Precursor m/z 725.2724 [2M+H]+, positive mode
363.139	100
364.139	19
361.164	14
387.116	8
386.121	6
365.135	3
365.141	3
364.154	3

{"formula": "C18H20ClFN4O", "instrument": "Bruker timsTOF Pro 2", "collision_energy": "20 eV", "ccs": "257.7"}
